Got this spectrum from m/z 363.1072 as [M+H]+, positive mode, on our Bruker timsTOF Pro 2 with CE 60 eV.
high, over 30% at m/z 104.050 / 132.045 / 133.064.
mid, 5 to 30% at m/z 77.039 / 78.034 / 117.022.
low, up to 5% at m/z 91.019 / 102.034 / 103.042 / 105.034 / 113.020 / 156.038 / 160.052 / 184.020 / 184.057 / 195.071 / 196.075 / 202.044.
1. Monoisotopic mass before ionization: 362.0991
2. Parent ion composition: C17H14F3N4O2+
3. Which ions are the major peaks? 132.045 C8H6NO+, 105.034 C7H5O+, 104.050 C7H6N+
4. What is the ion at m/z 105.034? C7H5O+
5. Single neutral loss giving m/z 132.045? C9H8F3N3O
6. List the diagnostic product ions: 105.034 = benzoyl
7. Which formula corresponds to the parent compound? C17H13F3N4O2
8. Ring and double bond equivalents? 12
9. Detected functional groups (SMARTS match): amide, benzene ring, trifluoromethyl
10. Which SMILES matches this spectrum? Cn1nnc2cc(C(=O)N3CCOc4ccc(C(F)(F)F)cc43)ccc21
